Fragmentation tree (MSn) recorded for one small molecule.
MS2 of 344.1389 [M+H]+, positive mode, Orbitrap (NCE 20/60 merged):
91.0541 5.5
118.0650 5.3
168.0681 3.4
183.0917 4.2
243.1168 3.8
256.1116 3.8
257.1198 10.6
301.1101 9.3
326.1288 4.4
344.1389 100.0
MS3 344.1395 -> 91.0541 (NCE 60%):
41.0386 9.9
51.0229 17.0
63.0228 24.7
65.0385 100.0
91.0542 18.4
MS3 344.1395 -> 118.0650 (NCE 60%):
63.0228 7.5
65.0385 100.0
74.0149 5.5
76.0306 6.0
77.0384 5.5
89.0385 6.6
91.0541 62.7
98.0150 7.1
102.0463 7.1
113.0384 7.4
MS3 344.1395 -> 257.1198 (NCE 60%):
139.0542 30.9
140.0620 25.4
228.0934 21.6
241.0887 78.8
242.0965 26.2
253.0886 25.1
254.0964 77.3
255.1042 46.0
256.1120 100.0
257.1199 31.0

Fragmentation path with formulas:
C21H18N3O2+ -(C14H11N3O2)-> C7H7+
- Composition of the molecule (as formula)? C21H17N3O2
- Write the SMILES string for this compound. Cc1ccc(-c2cc(C(=O)O)c3c(-c4ccc(C)cc4)[nH]nc3n2)cc1
